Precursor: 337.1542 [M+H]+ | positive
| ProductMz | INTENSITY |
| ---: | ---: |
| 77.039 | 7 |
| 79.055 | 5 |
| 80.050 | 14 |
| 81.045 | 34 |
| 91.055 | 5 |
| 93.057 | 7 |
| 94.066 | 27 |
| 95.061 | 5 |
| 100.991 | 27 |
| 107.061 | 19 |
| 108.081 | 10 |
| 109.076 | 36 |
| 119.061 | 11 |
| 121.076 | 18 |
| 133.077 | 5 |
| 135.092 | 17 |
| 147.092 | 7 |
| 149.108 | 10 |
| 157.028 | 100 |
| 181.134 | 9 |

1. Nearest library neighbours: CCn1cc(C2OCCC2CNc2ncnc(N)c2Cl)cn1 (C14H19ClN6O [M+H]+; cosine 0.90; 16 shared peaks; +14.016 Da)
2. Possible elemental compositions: C12H21F5N2O3 (-0.9 ppm), C15H21ClN6O (+1.1 ppm), C12H22ClFN6O2 (-2.2 ppm), C10H21ClF4N6 (+5.0 ppm); 53 CHNOPSFCl formulas within 10 ppm
3. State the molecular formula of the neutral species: C15H21ClN6O
4. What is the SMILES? CCn1cc(C2OCCCC2CNc2ncnc(N)c2Cl)cn1
5. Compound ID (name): 5-chloro-N4-{[(2R,3S)-2-(1-ethyl-1H-pyrazol-4-yl)oxan-3-yl]methyl}pyrimidine-4,6-diamine
6. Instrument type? Bruker timsTOF Pro 2
7. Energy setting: 60 eV
8. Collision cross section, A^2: 179.0
